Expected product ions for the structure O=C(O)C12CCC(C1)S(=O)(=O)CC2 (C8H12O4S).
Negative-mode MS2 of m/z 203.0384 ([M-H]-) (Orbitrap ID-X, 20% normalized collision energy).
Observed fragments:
high [>30%]: m/z 139.0758 [C8H11O2-], 203.0375 [C8H11O4S-]
mid [5-30%]: m/z 63.9619 [O2S-], 159.0478 [C7H11O2S-]
low [<5%]: m/z 64.9697 [HO2S-], 78.9855 [CH3O2S-]
